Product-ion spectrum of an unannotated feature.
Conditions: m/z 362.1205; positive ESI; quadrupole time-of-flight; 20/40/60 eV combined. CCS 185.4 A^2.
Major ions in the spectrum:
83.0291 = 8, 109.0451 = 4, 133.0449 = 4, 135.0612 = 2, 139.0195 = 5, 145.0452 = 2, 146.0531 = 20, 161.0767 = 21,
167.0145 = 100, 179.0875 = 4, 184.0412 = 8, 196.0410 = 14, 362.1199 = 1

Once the [M+H]+ adduct is accounted for, M = 362.1205 - 1.0073 = 361.1132 Da.
Elemental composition C19H17F2NO4 (+1.8 ppm, RDBE 11), picked from 90 formulas within 10 ppm.
Product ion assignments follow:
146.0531 C10H7F+, loss of C9H11FNO4
139.0195 C7H4FO2+, loss of C12H14FNO2
133.0449 C9H6F+, loss of C10H12FNO4
109.0451 C7H6F+, loss of C12H12FNO4; fluorobenzyl
Observed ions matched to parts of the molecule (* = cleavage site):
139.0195 *c1ccc(C(=O)O)cc1F
109.0451 *C(*)c1ccc(F)cc1
We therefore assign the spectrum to c1cc(C2OCCC2CNC(=O)c2ccc(C(=O)O)cc2F)ccc1F, a compound of formula C19H17F2NO4.
